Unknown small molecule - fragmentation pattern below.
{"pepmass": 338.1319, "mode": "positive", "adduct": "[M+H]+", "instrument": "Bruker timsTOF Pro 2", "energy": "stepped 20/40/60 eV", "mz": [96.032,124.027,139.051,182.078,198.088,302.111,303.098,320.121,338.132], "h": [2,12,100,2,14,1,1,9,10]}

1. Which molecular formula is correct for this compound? C16H17F2N3O3
2. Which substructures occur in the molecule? amide; alcohol; methoxy; benzene ring; pyrrolidine; pyrazole; aryl fluoride
3. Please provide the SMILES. COc1cc(C(=O)N2CC(O)CC2c2cc(F)ccc2F)nn1C
